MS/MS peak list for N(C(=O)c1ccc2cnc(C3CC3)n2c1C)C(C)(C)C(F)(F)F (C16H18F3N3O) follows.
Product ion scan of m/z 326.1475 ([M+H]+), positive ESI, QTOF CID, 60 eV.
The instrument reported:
+++ above 30% of base peak: m/z 77.0397, 91.0399, 104.0503, 131.0641, 143.0654, 155.0618, 156.0690, 171.0922
++ 5-30%: m/z 79.0553, 80.0511, 92.0507, 94.0660, 106.0659, 121.0766, 129.0581, 130.0655, 142.0565, 144.0817, 169.0768, 170.0834
